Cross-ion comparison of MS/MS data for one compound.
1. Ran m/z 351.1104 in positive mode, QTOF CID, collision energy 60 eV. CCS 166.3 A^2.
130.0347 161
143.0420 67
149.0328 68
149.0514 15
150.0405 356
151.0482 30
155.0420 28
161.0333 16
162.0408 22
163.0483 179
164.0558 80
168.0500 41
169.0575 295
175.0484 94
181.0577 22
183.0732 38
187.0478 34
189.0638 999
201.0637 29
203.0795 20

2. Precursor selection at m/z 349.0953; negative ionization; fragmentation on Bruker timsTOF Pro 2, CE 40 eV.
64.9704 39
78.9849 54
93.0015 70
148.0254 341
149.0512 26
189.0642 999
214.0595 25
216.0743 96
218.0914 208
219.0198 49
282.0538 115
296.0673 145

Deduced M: 350.1031 from 351.1104 as [M+H]+; 350.1026 from 349.0953 as [M-H]-.
1. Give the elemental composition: C13H17F3N4O2S
2. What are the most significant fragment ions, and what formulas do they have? from the [M+H]+ precursor, 189.0638 C8H8F3N2+, 175.0484 C7H6F3N2+, 169.0575 C8H7F2N2+, 163.0483 C6H6F3N2+, 149.0328 C5H4F3N2+
3. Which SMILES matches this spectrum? N#CCCCS(=O)(=O)NCC1CCc2nc(C(F)(F)F)cn2C1
